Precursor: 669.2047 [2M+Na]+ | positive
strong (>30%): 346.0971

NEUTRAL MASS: 323.1070
FORMULA: C18H14FN3O2
PRECURSOR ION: C36H28F2N6NaO4+
INSTRUMENT: Bruker timsTOF Pro 2
COLLISION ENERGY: 20 eV
CCS: 253.5
